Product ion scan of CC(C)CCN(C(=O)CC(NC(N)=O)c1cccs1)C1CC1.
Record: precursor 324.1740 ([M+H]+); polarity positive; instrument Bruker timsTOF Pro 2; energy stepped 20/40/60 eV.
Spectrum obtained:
**HIGH [over 30%]** 98.0608 [C5H8NO+] / 154.1236 [C9H16NO+]
**MID [5 to 30%]** 71.0859 [C5H11+] / 112.0225 [C5H6NS+] / 126.1282 [C8H16N+] / 128.1439 [C8H18N+] / 137.0067 [C7H5OS+] / 264.1415 [C15H22NOS+]
**LOW [up to 5%]** 70.0657 [C4H8N+] / 109.0112 [C6H5S+] / 155.0275 [C6H7N2OS+] / 208.0789 [C11H14NOS+]
